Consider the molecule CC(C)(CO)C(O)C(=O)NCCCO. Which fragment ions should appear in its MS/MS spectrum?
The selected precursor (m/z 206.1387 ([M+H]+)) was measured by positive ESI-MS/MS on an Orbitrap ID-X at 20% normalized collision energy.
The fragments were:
[206.139,41.3](C9H20NO4+) [188.129,27.9](C9H18NO3+)
[170.118,15.1](C9H16NO2+) [103.075,4.5](C5H11O2+)
[102.055,24.1](C4H8NO2+) [95.049,2.6](C6H7O+)
[85.065,3.6](C5H9O+) [76.076,100.0](C3H10NO+)
[74.024,8.6](C2H4NO2+) [69.070,3.7](C5H9+)
[59.049,2.2](C3H7O+) [58.065,11.4](C3H8N+)
